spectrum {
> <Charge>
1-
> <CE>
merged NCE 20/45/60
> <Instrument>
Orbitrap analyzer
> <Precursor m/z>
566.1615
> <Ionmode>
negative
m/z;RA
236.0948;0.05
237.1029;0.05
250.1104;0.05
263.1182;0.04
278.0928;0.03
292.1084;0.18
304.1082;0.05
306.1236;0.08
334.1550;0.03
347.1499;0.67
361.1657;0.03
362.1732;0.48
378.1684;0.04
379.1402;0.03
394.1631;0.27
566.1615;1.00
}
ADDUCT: [M-H]-
FORMULA: C28H30ClN5O4S
SMILES: Cc1[nH]c(C=C2C(=O)Nc3ccc(S(=O)(=O)N(C)c4cccc(Cl)c4)cc32)c(C)c1C(=O)N1CCN(C)CC1
